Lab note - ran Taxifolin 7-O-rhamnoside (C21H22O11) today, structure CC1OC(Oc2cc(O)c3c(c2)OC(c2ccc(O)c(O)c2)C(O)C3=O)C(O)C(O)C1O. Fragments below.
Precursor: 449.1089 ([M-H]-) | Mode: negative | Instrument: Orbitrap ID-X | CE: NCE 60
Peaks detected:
- less abundant (5 to 30%): 57.034, 83.014, 107.014, 152.011, 153.019, 175.039, 178.998, 181.014, 189.055
- abundant (over 30%): 125.024, 151.003
